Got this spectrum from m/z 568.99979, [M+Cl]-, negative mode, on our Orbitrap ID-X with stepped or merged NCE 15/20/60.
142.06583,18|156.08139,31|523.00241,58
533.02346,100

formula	C25H18Cl3FN2O4
precursor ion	C25H18Cl4FN2O4-
fragments	533.02346 C25H17Cl3FN2O4-; 156.08139 C11H10N-; 142.06583 C10H8N-
smiles	Cc1cn(C(=O)c2c(-c3c(Cl)cc(Cl)cc3Cl)noc2C(C)(C)F)c2cccc(C=CC(=O)O)c12
name	Safusidenib
